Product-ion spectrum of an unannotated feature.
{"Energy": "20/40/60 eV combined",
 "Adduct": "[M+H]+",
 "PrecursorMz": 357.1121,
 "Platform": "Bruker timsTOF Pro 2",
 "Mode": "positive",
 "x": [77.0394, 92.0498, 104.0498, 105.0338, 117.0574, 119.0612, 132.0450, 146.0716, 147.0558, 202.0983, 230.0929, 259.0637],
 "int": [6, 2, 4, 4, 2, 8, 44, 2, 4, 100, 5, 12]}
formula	C18H17ClN4O2
groups	amide, aniline nitrogen, benzene ring, aryl chloride
smiles	CCc1nnc(CNc2ccccc2C(=O)Nc2ccc(Cl)cc2)o1
